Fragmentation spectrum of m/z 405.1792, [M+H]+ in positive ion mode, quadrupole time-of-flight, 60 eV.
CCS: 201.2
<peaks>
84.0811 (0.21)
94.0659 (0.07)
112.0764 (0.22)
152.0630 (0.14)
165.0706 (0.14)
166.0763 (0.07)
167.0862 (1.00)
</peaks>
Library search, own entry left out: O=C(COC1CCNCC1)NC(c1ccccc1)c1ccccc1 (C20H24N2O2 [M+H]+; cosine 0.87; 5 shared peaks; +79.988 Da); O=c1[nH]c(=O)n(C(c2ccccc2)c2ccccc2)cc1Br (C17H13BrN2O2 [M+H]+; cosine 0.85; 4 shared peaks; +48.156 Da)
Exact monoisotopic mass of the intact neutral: 404.1712
Which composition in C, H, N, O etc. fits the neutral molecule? C22H23F3N2O2
Looking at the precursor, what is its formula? C22H24F3N2O2+
Write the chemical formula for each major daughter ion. 166.0763 C13H10+; 112.0764 C6H10NO+; 84.0811 C5H10N+
Structure, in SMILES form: O=C(NCC(F)(F)F)C1CCN(C(=O)Cc2ccc(-c3ccccc3)cc2)CC1
